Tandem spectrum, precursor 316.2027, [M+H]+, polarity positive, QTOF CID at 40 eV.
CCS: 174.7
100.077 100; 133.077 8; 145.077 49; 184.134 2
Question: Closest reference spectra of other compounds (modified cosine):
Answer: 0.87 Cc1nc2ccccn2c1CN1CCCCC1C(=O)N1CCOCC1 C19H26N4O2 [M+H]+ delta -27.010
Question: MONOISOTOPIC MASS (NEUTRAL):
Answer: 315.1947
Question: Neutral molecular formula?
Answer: C18H25N3O2
Question: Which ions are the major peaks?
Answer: 145.077 C9H9N2+; 133.077 C8H9N2+; 100.077 C5H10NO+
Question: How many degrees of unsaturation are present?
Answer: 8
Question: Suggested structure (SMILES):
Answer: Cn1c(CN2CCOCC2C2CCCC2O)nc2ccccc21
